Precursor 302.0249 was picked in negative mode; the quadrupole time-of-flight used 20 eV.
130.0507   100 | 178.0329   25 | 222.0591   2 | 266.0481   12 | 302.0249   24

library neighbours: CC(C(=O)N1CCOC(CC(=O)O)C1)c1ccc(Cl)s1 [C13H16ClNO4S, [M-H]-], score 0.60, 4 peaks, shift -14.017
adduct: [M-H]-
neutral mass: 303.0332
formula: C12H14ClNO4S
rdbe: 6
smiles: CC(C(=O)N1CCOC(C(=O)O)C1)c1ccc(Cl)s1
